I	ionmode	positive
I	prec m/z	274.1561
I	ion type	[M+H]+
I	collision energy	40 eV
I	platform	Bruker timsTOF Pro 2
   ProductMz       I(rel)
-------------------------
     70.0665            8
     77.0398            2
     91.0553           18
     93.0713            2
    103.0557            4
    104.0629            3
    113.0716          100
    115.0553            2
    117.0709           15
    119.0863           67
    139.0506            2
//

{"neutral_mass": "273.1477", "precursor_ion": "C15H20N3O2+", "fragments": "119.0863 C9H11+; 113.0716 C5H9N2O+; 91.0553 C7H7+", "diagnostic_ions": "91.0553 = benzyl/tropylium", "formula": "C15H19N3O2", "rdbe": "8", "groups": "urea, benzene ring", "smiles": "Cc1ccccc1C(C)NC(=O)Nc1nc(C)c(C)o1", "name": "3-(4,5-dimethyl-1,3-oxazol-2-yl)-1-[1-(2-methylphenyl)ethyl]urea"}
